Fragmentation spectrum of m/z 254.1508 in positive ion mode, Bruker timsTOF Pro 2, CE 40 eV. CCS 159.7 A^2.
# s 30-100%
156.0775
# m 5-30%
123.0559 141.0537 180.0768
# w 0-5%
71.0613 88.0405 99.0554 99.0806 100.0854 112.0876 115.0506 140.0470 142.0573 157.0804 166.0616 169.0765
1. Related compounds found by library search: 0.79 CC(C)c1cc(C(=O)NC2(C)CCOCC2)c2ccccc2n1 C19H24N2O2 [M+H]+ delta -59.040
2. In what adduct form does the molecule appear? [M+H]+
3. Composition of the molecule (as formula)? C12H19N3O3
4. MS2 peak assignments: 180.0768 C8H10N3O2+; 156.0775 C6H10N3O2+; 123.0559 C6H7N2O+; 99.0806 C6H11O+
5. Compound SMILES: c1(=O)n(C)cc(NC(=O)CC(C)(C)C)c(=O)n1C
